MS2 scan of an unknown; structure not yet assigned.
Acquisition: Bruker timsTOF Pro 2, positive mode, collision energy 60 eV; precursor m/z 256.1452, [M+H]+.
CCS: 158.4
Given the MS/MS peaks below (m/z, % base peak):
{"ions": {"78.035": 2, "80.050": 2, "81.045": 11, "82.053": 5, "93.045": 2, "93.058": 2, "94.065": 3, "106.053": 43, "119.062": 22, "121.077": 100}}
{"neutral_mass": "255.1372", "precursor_ion": "C15H18N3O+", "fragments": "121.077 C7H9N2+; 119.062 C7H7N2+; 106.053 C6H6N2+; 82.053 C4H6N2+; 81.045 C4H5N2+", "formula": "C15H17N3O", "rdbe": "9", "groups": "amide; benzene ring; imidazole", "smiles": "CN(C(=O)C1CCn2ccnc2C1)c1ccccc1"}
